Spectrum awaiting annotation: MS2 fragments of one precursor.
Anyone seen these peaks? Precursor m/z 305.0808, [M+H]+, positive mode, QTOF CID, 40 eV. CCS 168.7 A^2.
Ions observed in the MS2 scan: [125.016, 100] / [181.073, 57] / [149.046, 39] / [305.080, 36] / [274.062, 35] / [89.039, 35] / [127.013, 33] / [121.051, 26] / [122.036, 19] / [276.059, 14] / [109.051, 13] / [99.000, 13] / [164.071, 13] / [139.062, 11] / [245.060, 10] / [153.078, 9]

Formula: C14H13ClN4O2
Smiles: COCc1cc(Oc2cc(Cl)ccc2C)n2ncnc2n1
